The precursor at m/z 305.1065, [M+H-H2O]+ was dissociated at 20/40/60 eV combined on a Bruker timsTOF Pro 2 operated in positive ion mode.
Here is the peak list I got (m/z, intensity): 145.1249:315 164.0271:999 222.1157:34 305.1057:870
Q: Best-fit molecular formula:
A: C16H19ClN2O3
Q: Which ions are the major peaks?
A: 222.1157 C15H14N2+, 164.0271 C9H7ClN+
Q: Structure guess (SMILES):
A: C1COCCC1(O)CNC(=O)Cc1c[nH]c2ccc(Cl)cc12
